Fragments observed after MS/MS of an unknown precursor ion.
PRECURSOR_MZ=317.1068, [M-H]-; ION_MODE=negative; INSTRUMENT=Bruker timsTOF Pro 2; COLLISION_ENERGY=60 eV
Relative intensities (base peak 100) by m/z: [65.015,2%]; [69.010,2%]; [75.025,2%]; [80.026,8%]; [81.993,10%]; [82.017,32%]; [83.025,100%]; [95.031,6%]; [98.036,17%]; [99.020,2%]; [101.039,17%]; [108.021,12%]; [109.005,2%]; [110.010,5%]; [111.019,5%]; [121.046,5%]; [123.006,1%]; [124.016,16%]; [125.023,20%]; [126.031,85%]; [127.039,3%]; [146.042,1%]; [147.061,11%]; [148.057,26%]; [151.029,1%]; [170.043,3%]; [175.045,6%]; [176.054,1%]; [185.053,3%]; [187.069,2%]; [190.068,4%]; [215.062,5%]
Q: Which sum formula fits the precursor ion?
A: C15H14FN4O3-
Q: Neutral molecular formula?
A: C15H15FN4O3
Q: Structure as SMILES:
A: [nH]1c(=O)[nH]c(C(=O)N2CCc3cc(F)ccc3C2C)c(N)c1=O
